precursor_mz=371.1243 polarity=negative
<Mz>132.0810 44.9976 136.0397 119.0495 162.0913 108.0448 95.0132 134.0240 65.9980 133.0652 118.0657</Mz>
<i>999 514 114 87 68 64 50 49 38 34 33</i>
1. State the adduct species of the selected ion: [M+HCOO]-
2. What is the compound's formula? C18H18N2O4
3. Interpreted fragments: 136.0397 C7H6NO2-, 132.0810 C9H10N-, 44.9976 CHO2-
4. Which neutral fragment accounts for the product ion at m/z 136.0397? C12H13NO4
5. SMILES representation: O=C(Nc1ccc2c(c1)OCO2)N1CCOC(c2ccccc2)C1
6. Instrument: Orbitrap ID-X
7. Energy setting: 60% (normalized)
